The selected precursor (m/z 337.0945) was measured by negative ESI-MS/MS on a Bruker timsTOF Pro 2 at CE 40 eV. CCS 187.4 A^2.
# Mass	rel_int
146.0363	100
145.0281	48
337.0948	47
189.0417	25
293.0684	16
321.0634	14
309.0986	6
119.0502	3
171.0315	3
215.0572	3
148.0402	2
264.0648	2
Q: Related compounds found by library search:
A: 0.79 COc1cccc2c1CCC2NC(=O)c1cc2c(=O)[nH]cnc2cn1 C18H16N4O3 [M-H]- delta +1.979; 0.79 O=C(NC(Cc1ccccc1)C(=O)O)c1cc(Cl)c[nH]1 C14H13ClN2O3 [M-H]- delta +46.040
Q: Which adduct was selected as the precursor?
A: [M-H]-
Q: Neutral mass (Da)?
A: 338.1015
Q: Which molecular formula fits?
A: C17H14N4O4
Q: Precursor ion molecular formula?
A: C17H13N4O4-
Q: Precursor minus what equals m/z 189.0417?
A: C9H8O2
Q: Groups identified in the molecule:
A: amide; benzene ring; pyridine; pyrimidine
Q: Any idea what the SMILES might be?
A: [nH]1cnc2cnc(C(=O)NC(C)c3ccc4c(c3)OCO4)cc2c1=O
